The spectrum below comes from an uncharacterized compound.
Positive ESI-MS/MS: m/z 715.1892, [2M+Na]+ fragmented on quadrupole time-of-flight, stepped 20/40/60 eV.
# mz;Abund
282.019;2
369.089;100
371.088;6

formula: C17H18N2O4S
smiles: O=C(Nc1sc2c(c1C(=O)N1CCC(O)C1)CCC2)c1ccco1
name: N-{3-[(3R)-3-hydroxypyrrolidine-1-carbonyl]-4H,5H,6H-cyclopenta[b]thiophen-2-yl}furan-2-carboxamide
